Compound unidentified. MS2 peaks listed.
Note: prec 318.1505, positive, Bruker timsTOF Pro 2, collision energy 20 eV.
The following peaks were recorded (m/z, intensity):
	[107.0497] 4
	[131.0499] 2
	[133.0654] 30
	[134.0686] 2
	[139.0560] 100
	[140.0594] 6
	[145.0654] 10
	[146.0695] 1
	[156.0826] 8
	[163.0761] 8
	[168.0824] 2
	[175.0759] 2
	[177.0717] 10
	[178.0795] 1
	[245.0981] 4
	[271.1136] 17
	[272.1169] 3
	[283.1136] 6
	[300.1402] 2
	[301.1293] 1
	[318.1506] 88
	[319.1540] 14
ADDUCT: [M+H]+
FORMULA: C18H20FNO3
SMILES: COc1cccc(CNC2(CO)COc3ccccc3C2)c1F
